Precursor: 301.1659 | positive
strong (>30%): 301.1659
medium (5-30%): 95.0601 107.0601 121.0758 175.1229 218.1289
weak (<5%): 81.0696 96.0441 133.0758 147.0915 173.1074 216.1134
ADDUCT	[M+H]+
FORMULA	C16H20N4O2
FRAGMENTS	218.1289 C12H16N3O+, 175.1229 C11H15N2+, 107.0601 C6H7N2+
SMILES	Cc1cc(C(=O)NCC2CCN(c3ccccn3)CC2)no1
INSTRUMENT	Orbitrap ID-X
COLLISION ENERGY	NCE 20/45/60 merged
